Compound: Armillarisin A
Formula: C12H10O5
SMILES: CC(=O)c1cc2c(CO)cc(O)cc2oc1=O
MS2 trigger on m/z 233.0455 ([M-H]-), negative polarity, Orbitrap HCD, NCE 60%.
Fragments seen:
TALL (30-100%): m/z 133.0292,161.0240,203.0345
MEDIUM (5-30%): m/z 41.0030,83.0136,89.0394,91.0551,93.0343,117.0344,119.0500,121.0293,132.0214,135.0448,147.0449,159.0448,162.0319
